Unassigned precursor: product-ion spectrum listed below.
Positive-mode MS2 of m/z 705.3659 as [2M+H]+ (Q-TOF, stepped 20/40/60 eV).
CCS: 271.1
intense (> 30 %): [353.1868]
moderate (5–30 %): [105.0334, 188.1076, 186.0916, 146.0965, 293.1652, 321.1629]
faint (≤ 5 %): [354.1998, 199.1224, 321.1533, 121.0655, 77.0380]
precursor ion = C42H49N4O6+
fragments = 353.1868 C21H25N2O3+, 188.1076 C12H14NO+, 105.0334 C7H5O+
diagnostic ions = 105.0334 = benzoyl
formula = C21H24N2O3
rdbe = 11
groups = amide; methoxy; benzene ring; piperidine
smiles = COC(C(=O)NC1CCN(C(=O)c2ccccc2)CC1)c1ccccc1
name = N-(1-benzoylpiperidin-4-yl)-2-methoxy-2-phenylacetamide
